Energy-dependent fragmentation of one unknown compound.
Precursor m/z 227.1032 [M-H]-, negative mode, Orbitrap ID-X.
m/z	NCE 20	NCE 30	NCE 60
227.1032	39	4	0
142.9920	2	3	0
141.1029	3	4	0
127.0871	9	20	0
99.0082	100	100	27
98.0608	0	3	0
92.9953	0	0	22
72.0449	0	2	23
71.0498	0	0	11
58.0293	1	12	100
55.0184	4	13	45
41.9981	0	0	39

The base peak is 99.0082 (C4H3O3-) when the collision energy is low and 58.0293 (C2H4NO-) when it is high.
- Give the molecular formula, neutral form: C10H16N2O4
- Resolved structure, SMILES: CC(=O)N1CCN(C(=O)CCC(=O)O)CC1
- State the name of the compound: 4-(4-acetylpiperazin-1-yl)-4-oxobutanoic acid
